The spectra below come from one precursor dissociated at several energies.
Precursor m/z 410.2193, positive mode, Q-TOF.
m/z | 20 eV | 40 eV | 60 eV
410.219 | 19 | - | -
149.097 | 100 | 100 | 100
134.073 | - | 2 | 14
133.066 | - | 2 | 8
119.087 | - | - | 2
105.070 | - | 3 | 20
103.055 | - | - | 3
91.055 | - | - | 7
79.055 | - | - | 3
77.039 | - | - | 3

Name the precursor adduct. [M+H]+
Identify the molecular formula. C22H27N5O3
Connectivity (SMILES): COc1c(C)cc(CN2CCC(OC)(c3nc(-c4cnccn4)no3)CC2)cc1C
